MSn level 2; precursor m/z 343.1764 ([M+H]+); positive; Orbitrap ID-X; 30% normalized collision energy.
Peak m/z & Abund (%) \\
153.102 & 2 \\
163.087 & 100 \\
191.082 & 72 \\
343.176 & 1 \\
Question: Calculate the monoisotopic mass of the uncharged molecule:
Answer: 342.1692
Question: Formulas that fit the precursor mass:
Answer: C18H22N4O3 (-0.2 ppm), C12H23N8O2P (+2.8 ppm), C15H23FN4O4 (-3.5 ppm), C13H22F4N4O2 (+3.6 ppm), C11H19FN10O2 (+4.3 ppm); 25 CHNOPSFCl formulas within 5 ppm
Question: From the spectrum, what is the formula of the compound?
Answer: C18H22N4O3
Question: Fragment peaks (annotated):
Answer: 191.082 C10H11N2O2+; 163.087 C9H11N2O+
Question: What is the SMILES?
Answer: O=c1ccc(C2CC2)nn1C(C)C(=O)NCc1ccnc(OCC)c1
